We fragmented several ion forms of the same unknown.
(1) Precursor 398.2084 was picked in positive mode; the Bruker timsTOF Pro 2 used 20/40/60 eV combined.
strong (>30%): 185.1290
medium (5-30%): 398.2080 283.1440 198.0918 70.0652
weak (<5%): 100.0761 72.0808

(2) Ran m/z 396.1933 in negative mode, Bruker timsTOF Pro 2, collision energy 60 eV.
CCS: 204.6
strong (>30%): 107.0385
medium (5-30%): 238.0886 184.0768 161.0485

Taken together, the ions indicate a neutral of 397.2011 from 398.2084 as [M+H]+; 397.2006 from 396.1933 as [M-H]-.
1. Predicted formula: C22H27N3O4
2. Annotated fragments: from the [M+H]+ precursor, 283.1440 C17H19N2O2+, 198.0918 C13H12NO+, 185.1290 C9H17N2O2+, 70.0652 C4H8N+
3. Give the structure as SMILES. CC(C(=O)Nc1ccc(Oc2ccccc2)cc1)N(C)CC(=O)N1CCOCC1
